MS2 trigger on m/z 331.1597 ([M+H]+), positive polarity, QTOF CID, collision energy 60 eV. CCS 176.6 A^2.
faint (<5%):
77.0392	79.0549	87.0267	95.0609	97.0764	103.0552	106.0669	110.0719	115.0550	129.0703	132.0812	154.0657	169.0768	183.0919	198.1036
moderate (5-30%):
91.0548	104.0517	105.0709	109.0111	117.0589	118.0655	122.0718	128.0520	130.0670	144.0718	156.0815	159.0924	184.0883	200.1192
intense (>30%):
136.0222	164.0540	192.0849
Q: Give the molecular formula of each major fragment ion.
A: 200.1192 C12H14N3+, 192.0849 C11H14NS+, 184.0883 C11H10N3+, 164.0540 C9H10NS+, 156.0815 C11H10N+, 128.0520 C6H10NS+, 122.0718 C6H8N3+, 91.0548 C7H7+
Q: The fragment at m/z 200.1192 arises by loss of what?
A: C5H9NOS
Q: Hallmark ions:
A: 91.0548 = benzyl/tropylium
Q: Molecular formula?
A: C17H22N4OS
Q: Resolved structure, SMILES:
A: c1(C)cc(NC(=O)C(c2ccccc2)N2CCSCC2)n(C)n1
